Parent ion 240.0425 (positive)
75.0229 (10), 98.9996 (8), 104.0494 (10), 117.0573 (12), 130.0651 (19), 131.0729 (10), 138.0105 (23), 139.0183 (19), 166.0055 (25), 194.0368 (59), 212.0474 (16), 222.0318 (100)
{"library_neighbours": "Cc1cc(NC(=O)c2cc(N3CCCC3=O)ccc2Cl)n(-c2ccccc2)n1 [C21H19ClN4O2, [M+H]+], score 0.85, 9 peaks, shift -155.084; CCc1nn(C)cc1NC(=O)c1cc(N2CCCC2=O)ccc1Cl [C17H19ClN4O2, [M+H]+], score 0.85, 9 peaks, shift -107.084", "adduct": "[M+H]+", "candidate_formulas": "C11H10ClNO3 (+1.3 ppm), C12H5F4N (-2.5 ppm), C9H6FN3O4 (+4.1 ppm); 11 CHNOPSFCl formulas within 5 ppm", "formula": "C11H10ClNO3", "precursor_ion": "C11H11ClNO3+", "fragments": "222.0318 C11H9ClNO2+; 212.0474 C10H11ClNO2+; 194.0368 C10H9ClNO+; 166.0055 C8H5ClNO+; 139.0183 C10H3O+; 138.0105 C7H5ClN+; 130.0651 C9H8N+; 117.0573 C8H7N+", "neutral_losses": "H2O (water) to 222.0318, CO (carbon monoxide) to 212.0474, CH2O2 (formic acid (or H2O + CO)) to 194.0368", "smiles": "O=C(O)c1cc(N2CCCC2=O)ccc1Cl", "name": "2-CHLORO-5-(2-OXOPYRROLIDIN-1-YL)BENZOIC ACID", "instrument": "Orbitrap ID-X, MSn scans merged into one pseudo-MS2", "collision_energy": "stepped or merged NCE 20/30/40/60"}
